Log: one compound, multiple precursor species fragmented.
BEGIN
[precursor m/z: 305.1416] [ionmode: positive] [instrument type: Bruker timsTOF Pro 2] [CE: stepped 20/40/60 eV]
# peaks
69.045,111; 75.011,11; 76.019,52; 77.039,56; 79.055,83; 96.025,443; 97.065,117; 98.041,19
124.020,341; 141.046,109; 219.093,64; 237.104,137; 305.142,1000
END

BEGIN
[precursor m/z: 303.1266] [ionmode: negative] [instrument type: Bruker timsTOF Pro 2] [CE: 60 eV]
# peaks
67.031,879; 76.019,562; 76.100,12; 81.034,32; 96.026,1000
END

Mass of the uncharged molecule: 304.1343 from 305.1416 as [M+H]+, 304.1339 from 303.1266 as [M-H]-.
- Assigned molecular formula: C15H17FN4O2
- Fragment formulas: from the [M+H]+ precursor, 237.104 C12H14FN2O2+; 124.020 C6H3FNO+; 97.065 C6H9O+; 96.025 C5H3FN+; 69.045 C3H5N2+
- Give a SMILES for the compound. O=C(NC1CC(Cn2ccnc2)CC1O)c1cncc(F)c1
- What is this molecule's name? rac-5-fluoro-N-[(1R,2R)-2-hydroxy-4-[(1H-imidazol-1-yl)methyl]cyclopentyl]pyridine-3-carboxamide
